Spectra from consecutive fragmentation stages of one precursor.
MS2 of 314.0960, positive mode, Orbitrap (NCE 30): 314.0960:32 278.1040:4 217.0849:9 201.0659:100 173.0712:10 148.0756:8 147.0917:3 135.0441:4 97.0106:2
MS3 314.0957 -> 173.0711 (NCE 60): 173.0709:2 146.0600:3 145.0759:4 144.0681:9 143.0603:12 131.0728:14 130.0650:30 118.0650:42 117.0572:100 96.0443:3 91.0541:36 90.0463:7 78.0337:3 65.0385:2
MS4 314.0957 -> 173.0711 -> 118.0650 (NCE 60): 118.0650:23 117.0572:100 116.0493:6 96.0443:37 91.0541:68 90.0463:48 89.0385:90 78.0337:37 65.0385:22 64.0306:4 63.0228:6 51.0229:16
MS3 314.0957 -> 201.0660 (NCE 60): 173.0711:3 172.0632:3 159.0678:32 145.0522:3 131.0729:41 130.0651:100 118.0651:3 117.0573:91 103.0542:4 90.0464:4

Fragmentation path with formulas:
C16H16N3O2S+ -(C6H7NOS)-> C10H9N2O+ -(C2HNO)-> C8H8N+
C16H16N3O2S+ -(C5H7NS)-> C11H9N2O2+
{"adduct": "[M+H]+", "formula": "C16H15N3O2S", "smiles": "O=C(NCc1ccnc(-c2ccco2)c1)NCc1cccs1"}
